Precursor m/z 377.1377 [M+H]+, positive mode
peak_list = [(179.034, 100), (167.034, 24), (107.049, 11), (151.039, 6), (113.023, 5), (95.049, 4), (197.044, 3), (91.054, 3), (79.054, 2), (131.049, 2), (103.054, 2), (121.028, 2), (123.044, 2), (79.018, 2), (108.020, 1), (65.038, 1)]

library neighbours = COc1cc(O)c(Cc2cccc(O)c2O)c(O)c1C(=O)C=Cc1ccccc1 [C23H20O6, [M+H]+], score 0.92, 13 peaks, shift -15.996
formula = C23H20O5
fragments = 179.034 C9H7O4+; 167.034 C8H7O4+; 107.049 C7H7O+
diagnostic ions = 107.049 = hydroxybenzyl, 91.054 = benzyl/tropylium
groups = ketone, phenol, methoxy, benzene ring
smiles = COc1cc(O)c(Cc2ccccc2O)c(O)c1C(=O)C=Cc1ccccc1
instrument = Orbitrap ID-X
collision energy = NCE 60%
